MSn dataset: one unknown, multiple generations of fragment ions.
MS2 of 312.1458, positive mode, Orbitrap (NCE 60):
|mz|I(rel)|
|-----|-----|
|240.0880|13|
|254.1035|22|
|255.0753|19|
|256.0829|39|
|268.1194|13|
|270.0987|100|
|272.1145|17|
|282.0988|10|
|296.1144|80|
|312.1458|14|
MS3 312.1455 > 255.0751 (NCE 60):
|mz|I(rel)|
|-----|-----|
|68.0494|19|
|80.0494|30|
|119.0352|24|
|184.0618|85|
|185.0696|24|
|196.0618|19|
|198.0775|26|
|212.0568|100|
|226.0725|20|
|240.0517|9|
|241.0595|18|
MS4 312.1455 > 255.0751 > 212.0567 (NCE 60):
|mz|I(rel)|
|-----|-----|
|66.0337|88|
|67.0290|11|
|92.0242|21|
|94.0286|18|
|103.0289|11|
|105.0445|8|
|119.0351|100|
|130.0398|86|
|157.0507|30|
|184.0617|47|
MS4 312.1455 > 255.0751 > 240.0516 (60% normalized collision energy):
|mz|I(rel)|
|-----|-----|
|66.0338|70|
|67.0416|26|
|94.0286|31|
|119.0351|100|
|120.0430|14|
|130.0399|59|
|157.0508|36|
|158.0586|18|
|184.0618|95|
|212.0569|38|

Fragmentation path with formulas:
C16H18N5O2+ -(C4H9)-> C12H9N5O2+ -(CH3)-> C11H6N5O2+
adduct: [M+H]+
formula: C16H17N5O2
name: 9-cyclopropyl-N-(3,5-dimethoxyphenyl)-9H-purin-6-amine
smiles: COc1cc(Nc2ncnc3c2ncn3C2CC2)cc(OC)c1
